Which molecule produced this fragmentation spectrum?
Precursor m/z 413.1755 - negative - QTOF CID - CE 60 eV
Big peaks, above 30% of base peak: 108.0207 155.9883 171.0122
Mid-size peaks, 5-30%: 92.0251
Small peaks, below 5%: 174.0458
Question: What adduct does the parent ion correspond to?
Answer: [M+HCOO]-
Question: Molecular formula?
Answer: C18H28N2O4S
Question: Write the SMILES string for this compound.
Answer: CC1CCCN(C(=O)CCCOc2ccc(S(C)(=O)=O)cc2)C1CN
